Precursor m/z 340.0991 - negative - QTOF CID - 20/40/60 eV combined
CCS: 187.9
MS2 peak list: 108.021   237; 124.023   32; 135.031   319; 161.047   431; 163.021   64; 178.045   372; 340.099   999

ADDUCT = [M-H]-
FORMULA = C15H15N7OS
SMILES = Cc1sc2ncnc(NC(C)c3nnc4c(=O)[nH]ccn34)c2c1C
